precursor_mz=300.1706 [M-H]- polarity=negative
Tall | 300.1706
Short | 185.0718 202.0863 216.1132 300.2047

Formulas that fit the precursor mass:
C10H20FN9O (+1.3 ppm), C17H23N3O2 (-3.8 ppm), C15H22F3N3 (+4.3 ppm); 8 CHNOPSFCl formulas within 5 ppm
Molecular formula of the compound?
C17H23N3O2
Main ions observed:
216.1132 C12H14N3O-
Ring/double-bond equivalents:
8
Output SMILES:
CCCCC(=O)NN=C(C)c1cccc(NC(=O)C2CC2)c1
Instrument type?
Orbitrap ID-X
CE:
NCE 20%
